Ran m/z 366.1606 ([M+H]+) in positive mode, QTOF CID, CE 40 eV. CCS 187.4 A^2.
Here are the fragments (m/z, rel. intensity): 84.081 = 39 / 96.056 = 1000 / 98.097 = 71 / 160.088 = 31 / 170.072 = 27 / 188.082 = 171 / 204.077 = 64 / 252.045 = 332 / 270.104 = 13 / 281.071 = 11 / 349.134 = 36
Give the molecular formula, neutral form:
C16H23N5O3S
Structure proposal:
Cn1ncnc1COc1ccc(S(=O)(=O)N2CCCCC2CN)cc1
